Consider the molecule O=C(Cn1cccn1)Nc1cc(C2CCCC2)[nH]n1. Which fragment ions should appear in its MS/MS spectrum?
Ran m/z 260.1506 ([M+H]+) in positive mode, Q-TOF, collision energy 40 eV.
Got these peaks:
81.0448 | 999
152.1186 | 586
164.1188 | 564
192.1134 | 299
96.0561 | 279
84.0556 | 248
124.0511 | 220
162.1027 | 216
69.0449 | 88
178.0984 | 69
110.0711 | 64
109.0635 | 60
134.0718 | 60
137.1075 | 58
109.0401 | 58
123.0788 | 58
123.0923 | 53
69.0698 | 51
120.0562 | 51
98.0715 | 44
Collision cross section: 164.2
